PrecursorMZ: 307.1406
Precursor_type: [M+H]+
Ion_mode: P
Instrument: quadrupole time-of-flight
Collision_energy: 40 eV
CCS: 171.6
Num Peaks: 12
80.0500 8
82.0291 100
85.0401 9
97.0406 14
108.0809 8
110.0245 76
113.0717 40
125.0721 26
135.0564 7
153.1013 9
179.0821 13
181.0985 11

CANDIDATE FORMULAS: C14H18N4O4 (+1.7 ppm), C12H20F2N4OS (+2.4 ppm), C9H19ClN8O2 (+4.5 ppm); 28 CHNOPSFCl formulas within 10 ppm
FORMULA: C14H18N4O4
FRAGMENTS: 125.0721 C6H9N2O+, 113.0717 C5H9N2O+, 110.0245 C5H4NO2+, 97.0406 C4H5N2O+, 82.0291 C4H4NO+
SMILES: CCn1cc(OC2COCC2NC(=O)c2conc2C)cn1
